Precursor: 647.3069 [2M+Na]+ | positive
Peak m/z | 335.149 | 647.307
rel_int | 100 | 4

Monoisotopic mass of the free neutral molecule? 312.1586. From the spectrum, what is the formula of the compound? C17H20N4O2. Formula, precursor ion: C34H40N8NaO4+. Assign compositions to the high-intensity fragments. 335.149 C17H20N4NaO2+. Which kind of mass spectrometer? Bruker timsTOF Pro 2. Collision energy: 20/40/60 eV combined. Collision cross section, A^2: 254.5.
